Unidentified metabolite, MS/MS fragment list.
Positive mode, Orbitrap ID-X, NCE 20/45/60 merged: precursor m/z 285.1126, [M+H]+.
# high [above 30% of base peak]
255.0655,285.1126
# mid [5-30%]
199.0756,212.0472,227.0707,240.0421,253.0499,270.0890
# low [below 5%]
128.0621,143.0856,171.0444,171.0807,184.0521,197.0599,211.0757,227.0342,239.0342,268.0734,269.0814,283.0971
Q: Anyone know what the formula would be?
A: C17H16O4
Q: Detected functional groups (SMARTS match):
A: methoxy, benzene ring, furan
Q: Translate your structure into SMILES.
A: C=CC(C)(C)c1c2ccoc2c(OC)c2oc(=O)ccc12
Q: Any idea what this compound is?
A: Benahorin
